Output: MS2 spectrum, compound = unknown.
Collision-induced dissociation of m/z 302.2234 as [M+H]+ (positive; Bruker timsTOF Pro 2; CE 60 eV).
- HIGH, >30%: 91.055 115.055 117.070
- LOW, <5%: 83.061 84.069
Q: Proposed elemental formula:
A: C18H27N3O
Q: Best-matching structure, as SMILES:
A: CC(C(=O)NCC)N1CCN(CC=Cc2ccccc2)CC1
